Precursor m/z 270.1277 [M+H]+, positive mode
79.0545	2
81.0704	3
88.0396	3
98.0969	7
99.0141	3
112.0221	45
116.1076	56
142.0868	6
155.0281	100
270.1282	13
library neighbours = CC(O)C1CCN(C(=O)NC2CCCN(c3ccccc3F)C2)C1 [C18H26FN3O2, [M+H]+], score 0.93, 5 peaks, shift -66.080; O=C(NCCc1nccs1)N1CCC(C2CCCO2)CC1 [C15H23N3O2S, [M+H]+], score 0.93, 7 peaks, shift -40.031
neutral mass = 269.1198
formula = C12H19N3O2S
groups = alcohol, urea, piperidine, thiazole
name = 3-(hydroxymethyl)-N-[2-(1,3-thiazol-2-yl)ethyl]piperidine-1-carboxamide
smiles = O=C(NCCc1nccs1)N1CCCC(CO)C1
instrument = Bruker timsTOF Pro 2
collision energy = stepped 20/40/60 eV
ccs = 160.0
